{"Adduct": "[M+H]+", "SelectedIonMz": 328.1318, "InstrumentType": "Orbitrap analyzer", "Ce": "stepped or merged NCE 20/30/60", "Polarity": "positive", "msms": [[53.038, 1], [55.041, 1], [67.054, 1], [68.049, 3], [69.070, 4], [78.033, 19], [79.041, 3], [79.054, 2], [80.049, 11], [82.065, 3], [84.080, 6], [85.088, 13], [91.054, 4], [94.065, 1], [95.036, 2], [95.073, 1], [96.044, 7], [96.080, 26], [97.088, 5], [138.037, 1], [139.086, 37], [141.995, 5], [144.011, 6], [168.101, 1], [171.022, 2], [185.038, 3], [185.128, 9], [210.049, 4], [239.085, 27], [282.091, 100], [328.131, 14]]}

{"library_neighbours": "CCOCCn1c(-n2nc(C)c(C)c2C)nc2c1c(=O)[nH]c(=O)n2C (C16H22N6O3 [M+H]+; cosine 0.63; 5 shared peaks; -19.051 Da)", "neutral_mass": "327.1253", "formula": "C14H21N3O4S", "fragments": "282.091 C12H16N3O3S+; 239.085 C11H15N2O2S+; 139.086 C7H11N2O+", "rdbe": "6", "smiles": "CCOC(=O)NCC1CCN(S(=O)(=O)c2cccnc2)CC1"}
